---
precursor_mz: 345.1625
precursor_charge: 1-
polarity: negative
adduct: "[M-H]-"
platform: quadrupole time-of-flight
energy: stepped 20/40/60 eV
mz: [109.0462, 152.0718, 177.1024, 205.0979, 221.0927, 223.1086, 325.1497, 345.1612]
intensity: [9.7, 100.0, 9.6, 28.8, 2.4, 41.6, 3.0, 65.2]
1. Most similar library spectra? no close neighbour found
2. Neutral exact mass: 346.1693
3. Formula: C19H23FN2O3
4. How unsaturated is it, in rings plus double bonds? 9
5. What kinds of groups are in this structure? amide; imide; benzene ring; aryl fluoride
6. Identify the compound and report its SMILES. CC(C(=O)NCCc1cccc(F)c1)N1C(=O)C2CCCCC2C1=O
